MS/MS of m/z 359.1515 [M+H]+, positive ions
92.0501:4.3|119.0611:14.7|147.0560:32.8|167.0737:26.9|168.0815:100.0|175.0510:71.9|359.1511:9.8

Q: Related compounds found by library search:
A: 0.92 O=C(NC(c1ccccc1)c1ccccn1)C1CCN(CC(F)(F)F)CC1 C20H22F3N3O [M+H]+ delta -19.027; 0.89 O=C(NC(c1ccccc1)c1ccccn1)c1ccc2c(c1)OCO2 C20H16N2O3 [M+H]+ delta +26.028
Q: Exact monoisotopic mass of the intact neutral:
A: 358.1430
Q: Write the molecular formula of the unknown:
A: C21H18N4O2
Q: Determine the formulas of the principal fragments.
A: 175.0510 C9H7N2O2+, 168.0815 C12H10N+, 167.0737 C12H9N+, 147.0560 C8H7N2O+, 119.0611 C7H7N2+
Q: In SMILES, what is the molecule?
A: Cn1c(=O)[nH]c2cc(C(=O)NC(c3ccccc3)c3ccccn3)ccc21
Q: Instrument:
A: Bruker timsTOF Pro 2
Q: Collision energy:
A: stepped 20/40/60 eV
